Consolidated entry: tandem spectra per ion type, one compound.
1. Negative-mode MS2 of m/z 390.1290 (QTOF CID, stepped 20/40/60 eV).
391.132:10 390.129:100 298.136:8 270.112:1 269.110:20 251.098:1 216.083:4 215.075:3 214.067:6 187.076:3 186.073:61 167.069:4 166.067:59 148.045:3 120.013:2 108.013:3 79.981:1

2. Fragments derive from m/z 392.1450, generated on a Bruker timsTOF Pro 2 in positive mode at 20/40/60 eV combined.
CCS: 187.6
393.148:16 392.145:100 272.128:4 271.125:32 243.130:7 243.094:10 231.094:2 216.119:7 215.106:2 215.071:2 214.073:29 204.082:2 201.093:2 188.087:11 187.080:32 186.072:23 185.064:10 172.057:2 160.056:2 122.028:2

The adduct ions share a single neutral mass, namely 391.1363 from 390.1290 as [M-H]-, 391.1377 from 392.1450 as [M+H]+.
Formula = C19H22FN3O3S
Fragments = from the [M+H]+ precursor, 271.125 C16H16FN2O+; 243.130 C15H16FN2+; 243.094 C14H12FN2O+; 186.072 C12H9FN+
Smiles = CCS(=O)(=O)N1CC(CNC(=O)c2cc(C3CC3)nc3ccc(F)cc23)C1
